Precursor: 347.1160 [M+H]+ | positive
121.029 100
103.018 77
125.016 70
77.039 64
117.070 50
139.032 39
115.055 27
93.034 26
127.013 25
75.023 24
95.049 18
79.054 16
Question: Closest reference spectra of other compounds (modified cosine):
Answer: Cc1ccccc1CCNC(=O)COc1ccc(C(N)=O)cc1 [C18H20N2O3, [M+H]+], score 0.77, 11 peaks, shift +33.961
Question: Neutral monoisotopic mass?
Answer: 346.1084
Question: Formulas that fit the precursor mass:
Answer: C18H19ClN2O3 (+0.9 ppm), C16H21ClF2N2S (+1.5 ppm), C14H17F3N4OS (+3.5 ppm), C16H16ClFN6 (-6.3 ppm), C11H15F5N4O3 (+6.6 ppm); 89 CHNOPSFCl formulas within 10 ppm
Question: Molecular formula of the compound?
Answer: C18H19ClN2O3
Question: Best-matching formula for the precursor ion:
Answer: C18H20ClN2O3+
Question: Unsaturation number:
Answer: 10
Question: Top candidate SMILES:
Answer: NC(=O)c1ccc(OCC(=O)NCCCc2ccc(Cl)cc2)cc1
Question: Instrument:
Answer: Bruker timsTOF Pro 2
Question: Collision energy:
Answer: 60 eV
Question: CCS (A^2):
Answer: 176.3
